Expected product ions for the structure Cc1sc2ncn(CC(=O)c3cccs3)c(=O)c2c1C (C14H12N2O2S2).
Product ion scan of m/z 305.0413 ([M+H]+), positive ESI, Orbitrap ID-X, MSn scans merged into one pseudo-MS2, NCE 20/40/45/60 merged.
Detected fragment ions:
MEDIUM [5-30%]: 53.0385 / 65.0385 / 92.0493 / 99.0261 [C5H7S+] / 109.0105 [C6H5S+] / 126.0370 / 193.0430 [C9H9N2OS+]
STRONG [above 30% of base peak]: 97.0105 [C5H5S+] / 154.0319 / 163.0323 [C8H7N2S+] / 248.0198 / 305.0414 [C14H13N2O2S2+]
